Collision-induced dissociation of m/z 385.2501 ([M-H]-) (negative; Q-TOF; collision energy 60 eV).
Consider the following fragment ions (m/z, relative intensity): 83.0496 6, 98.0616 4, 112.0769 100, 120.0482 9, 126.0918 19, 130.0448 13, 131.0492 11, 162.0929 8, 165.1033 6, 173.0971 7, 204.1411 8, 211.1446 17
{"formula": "C23H34N2O3", "smiles": "CC(C)C(CC(=O)N1CCC(O)(CNC(=O)C2(C)CCC2)C1)c1ccccc1"}
